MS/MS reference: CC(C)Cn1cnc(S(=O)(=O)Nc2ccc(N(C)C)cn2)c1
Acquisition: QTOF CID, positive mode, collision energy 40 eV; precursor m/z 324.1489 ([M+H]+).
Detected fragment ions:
ProductMz | 122.072 | 136.087 | 137.095
intensity | 0.120 | 0.227 | 1.000
